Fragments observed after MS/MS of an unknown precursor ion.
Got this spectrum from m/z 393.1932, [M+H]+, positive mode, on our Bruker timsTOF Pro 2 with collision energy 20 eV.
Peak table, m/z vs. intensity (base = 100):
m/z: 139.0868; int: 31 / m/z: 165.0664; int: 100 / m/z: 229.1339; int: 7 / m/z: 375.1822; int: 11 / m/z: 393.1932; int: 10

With [M+H]+ as the ion type, we get M = 393.1932 - 1.0073 = 392.1859.
Considering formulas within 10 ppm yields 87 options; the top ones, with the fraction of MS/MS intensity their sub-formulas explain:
C16H30Cl2N6O +0.3 ppm, 95%
C15H24N10OS +1.0 ppm, 100%
C13H26FN8O3P +2.5 ppm, 100%
C22H24N4O3 +2.8 ppm, 100%
C12H22F2N10O3 +3.8 ppm, 100%
Rather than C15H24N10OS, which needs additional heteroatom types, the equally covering C22H24N4O3 is selected (+2.8 ppm, RDBE 13).
Explained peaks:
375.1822 C22H23N4O2+, loss of water (H2O)
229.1339 C14H17N2O+, loss of C8H8N2O2
165.0664 C8H9N2O2+, loss of C14H16N2O
139.0868 C7H11N2O+, loss of C15H14N2O2
Matched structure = (2S,3S)-2-(1-benzyl-1H-pyrazol-4-yl)-N-(1-ethyl-4-oxo-1,4-dihydropyridin-3-yl)oxolane-3-carboxamide, C22H24N4O3, CCn1ccc(=O)c(NC(=O)C2CCOC2c2cnn(Cc3ccccc3)c2)c1
